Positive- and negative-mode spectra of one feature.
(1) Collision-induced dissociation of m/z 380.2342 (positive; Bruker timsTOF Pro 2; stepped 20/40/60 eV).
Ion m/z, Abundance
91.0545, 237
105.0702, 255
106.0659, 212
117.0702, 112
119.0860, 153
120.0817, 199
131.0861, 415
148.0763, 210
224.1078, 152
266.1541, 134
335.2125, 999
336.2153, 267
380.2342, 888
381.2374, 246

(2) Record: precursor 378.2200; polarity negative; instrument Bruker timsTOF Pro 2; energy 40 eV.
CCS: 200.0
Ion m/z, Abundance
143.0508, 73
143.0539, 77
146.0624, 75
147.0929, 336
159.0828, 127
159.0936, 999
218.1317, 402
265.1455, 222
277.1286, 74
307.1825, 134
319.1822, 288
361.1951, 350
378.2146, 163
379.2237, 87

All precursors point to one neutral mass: 379.2269 from 380.2342 as [M+H]+, 379.2273 from 378.2200 as [M-H]-.
Question: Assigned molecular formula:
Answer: C23H29N3O2
Question: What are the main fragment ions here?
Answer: from the [M-H]- precursor, 361.1951 C23H25N2O2-, 319.1822 C21H23N2O-, 218.1317 C12H16N3O-, 159.0936 C10H11N2-, 147.0929 C9H11N2-
Question: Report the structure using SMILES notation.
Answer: Cc1ccccc1C(C)CC(=O)Nc1cccc(CN2CCCC2C(N)=O)c1
